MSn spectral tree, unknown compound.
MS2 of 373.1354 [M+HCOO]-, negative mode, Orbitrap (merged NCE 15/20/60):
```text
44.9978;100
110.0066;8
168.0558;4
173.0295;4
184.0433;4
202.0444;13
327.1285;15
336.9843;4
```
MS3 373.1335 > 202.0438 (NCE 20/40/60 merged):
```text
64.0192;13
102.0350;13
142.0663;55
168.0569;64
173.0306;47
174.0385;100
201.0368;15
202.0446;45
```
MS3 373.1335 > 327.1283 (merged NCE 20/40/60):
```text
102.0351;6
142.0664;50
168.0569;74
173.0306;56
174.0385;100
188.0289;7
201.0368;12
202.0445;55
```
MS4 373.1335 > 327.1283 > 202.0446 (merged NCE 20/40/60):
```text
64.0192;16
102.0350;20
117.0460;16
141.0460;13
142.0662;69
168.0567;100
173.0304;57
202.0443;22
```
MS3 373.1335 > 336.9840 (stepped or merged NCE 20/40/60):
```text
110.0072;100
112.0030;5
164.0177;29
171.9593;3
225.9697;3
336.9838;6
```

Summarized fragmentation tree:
C18H21N4O3S- -(C8H13NO3)-> C10H8N3S-
C18H21N4O3S- -(CH2O2)-> C17H19N4OS- -(C7H11NO)-> C10H8N3S-
1. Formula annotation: C17H20N4OS
2. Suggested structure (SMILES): O=C(CSc1ccc(-c2ccncc2)nn1)NC1CCCCC1
